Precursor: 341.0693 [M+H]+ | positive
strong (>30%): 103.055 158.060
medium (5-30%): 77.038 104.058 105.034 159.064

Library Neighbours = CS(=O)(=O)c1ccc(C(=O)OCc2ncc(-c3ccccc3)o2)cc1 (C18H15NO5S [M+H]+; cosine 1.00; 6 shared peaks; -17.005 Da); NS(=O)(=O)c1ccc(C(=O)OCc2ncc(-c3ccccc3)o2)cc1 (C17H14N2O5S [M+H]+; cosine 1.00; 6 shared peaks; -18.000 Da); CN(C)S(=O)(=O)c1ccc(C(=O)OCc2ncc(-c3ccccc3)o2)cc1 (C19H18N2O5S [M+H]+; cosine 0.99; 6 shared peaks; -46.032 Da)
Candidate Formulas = C17H5FN8 (-0.3 ppm), C14H11F3N4OS (+4.3 ppm), C11H15F3N4OS2 (-5.6 ppm), C14H19Cl2FO4 (-7.1 ppm), C13H15F3O5S (+8.2 ppm); 114 CHNOPSFCl formulas within 10 ppm
Formula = C14H11F3N4OS
Fragments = 158.060 C10H8NO+; 77.038 C6H5+
Smiles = Cn1c(SCc2ncc(-c3ccccc3)o2)nnc1C(F)(F)F
Instrument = Bruker timsTOF Pro 2
Collision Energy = stepped 20/40/60 eV
Ccs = 174.8
